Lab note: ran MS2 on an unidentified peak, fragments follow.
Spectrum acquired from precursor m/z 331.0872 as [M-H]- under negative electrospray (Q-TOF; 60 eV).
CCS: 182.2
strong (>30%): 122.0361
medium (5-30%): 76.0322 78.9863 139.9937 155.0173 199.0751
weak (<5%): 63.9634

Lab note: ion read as [M-H]-, so M = 331.0872 + 1.0073 = 332.0945 Da.
There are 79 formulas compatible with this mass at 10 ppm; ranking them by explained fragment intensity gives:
C15H16N4O3S +0.5 ppm, 100%
C12H17FN4O4S -2.9 ppm, 100%
C9H17N8O2PS +3.6 ppm, 100%
Equal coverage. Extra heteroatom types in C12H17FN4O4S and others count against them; C15H16N4O3S stands (+0.5 ppm, RDBE 10).
Fragment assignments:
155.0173 C7H7O2S-, loss of C8H8N4O
122.0361 C5H4N3O-, loss of C10H11NO2S
78.9863 CH3O2S-, loss of C14H12N4O
76.0322 C6H4-, loss of C9H11N4O3S
63.9634 O2S-, loss of C15H15N4O
Here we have N-[1-(2-cyanoethyl)-3-methyl-1H-pyrazol-5-yl]-4-methanesulfonylbenzamide, C15H16N4O3S, whose SMILES is Cc1cc(NC(=O)c2ccc(S(C)(=O)=O)cc2)n(CCC#N)n1.
